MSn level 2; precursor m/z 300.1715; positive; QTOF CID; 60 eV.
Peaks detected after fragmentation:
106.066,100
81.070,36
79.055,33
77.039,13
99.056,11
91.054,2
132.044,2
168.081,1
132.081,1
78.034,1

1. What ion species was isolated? [M+H]+
2. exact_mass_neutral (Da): 299.1634
3. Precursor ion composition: C17H22N3O2+
4. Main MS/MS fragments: 106.066 C7H8N+; 99.056 C4H7N2O+; 81.070 C6H9+; 79.055 C6H7+; 77.039 C6H5+
5. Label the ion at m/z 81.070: C6H9+
6. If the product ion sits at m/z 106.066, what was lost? C10H14N2O2
7. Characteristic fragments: 91.054 = benzyl/tropylium; 77.039 = phenyl
8. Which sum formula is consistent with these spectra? C17H21N3O2
9. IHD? 9
10. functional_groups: amide; urea; benzene ring
11. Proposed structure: O=C(Nc1ccccc1CN1CCNC1=O)C1CC=CCC1
